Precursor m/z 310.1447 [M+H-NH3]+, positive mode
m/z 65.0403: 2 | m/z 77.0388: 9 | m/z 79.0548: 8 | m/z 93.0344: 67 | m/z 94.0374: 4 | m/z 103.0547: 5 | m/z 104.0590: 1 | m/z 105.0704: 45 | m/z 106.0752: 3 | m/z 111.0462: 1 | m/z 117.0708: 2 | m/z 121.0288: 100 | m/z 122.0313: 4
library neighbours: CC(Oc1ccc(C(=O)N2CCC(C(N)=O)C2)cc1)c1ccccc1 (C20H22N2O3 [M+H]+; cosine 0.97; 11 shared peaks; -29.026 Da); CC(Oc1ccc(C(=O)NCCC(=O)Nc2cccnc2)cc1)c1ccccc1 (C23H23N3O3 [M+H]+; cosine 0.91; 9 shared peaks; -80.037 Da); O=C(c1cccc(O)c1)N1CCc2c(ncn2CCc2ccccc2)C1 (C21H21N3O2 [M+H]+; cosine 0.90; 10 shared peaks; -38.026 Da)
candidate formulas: C10H24FN6O3P (+2.5 ppm), C9H23FN8O2S (-2.8 ppm), C19H22N2O3 (+2.9 ppm), C14H31ClN2S2 (+6.9 ppm), C16H23F5O (-9.0 ppm); 39 CHNOPSFCl formulas within 10 ppm
formula: C19H22N2O3
fragments: 121.0288 C7H5O2+, 105.0704 C8H9+, 93.0344 C6H5O+
diagnostic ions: 77.0388 = phenyl
smiles: CC(Oc1ccc(C(=O)NC(C)(C)C(N)=O)cc1)c1ccccc1
instrument: Bruker timsTOF Pro 2
collision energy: 60 eV
ccs: 188.3
